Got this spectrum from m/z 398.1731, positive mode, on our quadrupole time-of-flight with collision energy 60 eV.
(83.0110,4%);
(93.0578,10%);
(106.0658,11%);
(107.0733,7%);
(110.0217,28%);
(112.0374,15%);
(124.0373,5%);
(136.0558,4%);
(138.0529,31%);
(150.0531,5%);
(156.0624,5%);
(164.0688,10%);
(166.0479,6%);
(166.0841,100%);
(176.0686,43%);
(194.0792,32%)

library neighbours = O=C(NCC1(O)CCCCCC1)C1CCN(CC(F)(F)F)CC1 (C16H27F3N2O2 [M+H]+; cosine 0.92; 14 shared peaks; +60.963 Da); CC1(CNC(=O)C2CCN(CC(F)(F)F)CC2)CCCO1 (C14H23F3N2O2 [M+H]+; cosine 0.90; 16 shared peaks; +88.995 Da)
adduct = [M+H]+
neutral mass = 397.1647
formula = C16H26F3N3O3S
groups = amide; tertiary amine; sulfonamide; piperidine; trifluoromethyl
smiles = N1(C(=O)C2CCN(CC(F)(F)F)CC2)CC(S(=O)(=O)NC2CCCC2)C1
